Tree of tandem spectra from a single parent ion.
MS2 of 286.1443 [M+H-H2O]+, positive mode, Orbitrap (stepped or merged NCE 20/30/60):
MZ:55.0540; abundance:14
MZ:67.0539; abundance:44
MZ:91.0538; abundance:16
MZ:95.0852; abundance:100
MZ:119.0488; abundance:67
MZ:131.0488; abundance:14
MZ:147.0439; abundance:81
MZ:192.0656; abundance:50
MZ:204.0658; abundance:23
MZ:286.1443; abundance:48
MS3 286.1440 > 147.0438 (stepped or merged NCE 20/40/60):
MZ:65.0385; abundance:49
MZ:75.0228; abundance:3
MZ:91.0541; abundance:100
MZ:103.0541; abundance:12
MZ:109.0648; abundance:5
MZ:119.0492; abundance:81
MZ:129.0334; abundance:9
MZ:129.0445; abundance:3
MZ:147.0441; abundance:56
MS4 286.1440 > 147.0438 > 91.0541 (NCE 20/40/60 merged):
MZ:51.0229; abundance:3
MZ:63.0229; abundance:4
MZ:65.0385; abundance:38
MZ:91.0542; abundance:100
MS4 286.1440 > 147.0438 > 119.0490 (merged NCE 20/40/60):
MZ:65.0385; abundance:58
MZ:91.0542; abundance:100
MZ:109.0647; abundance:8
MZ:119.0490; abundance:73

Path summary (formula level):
C17H20NO3+ -(C8H13NO)-> C9H7O2+ -(C2O2)-> C7H7+
C17H20NO3+ -(C8H13NO)-> C9H7O2+ -(CO)-> C8H7O+
- what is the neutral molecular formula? C17H21NO4
- Annotation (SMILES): O=C1OC(C(=O)NCC2(O)CCCCC2)Cc2ccccc21
